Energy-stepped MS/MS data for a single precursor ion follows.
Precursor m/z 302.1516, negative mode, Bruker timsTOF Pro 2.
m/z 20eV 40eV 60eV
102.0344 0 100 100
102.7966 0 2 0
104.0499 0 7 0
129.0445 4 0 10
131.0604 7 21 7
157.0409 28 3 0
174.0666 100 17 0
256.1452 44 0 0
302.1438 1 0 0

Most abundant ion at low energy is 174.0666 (C9H8N3O-); at high energy it is 102.0344 (C7H4N-).
By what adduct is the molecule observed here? [M+HCOO]-. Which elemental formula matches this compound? C15H19N3O. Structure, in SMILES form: C=CCC(CC)NC(=O)NCc1cccc(C#N)c1. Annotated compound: 1-[(3-cyanophenyl)methyl]-3-(hex-5-en-3-yl)urea.
